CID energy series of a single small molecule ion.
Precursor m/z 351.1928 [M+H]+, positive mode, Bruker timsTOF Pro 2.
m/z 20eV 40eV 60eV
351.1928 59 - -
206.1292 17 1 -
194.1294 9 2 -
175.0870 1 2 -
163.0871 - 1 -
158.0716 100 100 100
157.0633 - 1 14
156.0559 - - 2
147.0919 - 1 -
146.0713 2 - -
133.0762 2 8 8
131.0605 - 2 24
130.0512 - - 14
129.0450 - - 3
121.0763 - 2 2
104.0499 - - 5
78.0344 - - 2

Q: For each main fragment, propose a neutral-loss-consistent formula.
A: 206.1292 C11H16N3O+, 158.0716 C9H8N3+, 131.0605 C8H7N2+, 130.0512 C8H6N2+
Q: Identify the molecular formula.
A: C19H22N6O
Q: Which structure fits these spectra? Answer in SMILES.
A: CN1C(=O)CCC(CNc2ccnc3ccncc23)C1c1cnn(C)c1
